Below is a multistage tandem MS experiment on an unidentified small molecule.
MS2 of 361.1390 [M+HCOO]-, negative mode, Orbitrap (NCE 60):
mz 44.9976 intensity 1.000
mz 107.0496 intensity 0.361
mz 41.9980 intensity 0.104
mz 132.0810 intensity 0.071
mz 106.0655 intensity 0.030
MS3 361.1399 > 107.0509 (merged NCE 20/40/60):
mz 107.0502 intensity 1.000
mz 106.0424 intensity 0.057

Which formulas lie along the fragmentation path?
C18H21N2O6- -(C11H14N2O5)-> C7H7O-
formula: C17H20N2O4
smiles: Cc1ccccc1OCC(=O)NCCCNC(=O)c1ccco1
